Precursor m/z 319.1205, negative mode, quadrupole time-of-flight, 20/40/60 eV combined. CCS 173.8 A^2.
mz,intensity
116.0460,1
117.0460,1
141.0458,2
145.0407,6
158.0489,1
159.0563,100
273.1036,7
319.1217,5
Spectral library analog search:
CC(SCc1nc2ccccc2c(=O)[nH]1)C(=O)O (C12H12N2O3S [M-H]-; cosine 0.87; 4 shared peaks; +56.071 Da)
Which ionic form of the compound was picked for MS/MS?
[M-H]-
Chemical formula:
C18H16N4O2
Ion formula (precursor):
C18H15N4O2-
functional_groups:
amide, alcohol, benzene ring
Can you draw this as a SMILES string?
O=C(NC1c2ccccc2CC1O)c1ccccc1-n1ccnn1
Putative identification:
N-[(1S,2R)-2-hydroxy-2,3-dihydro-1H-inden-1-yl]-2-(1H-1,2,3-triazol-1-yl)benzamide
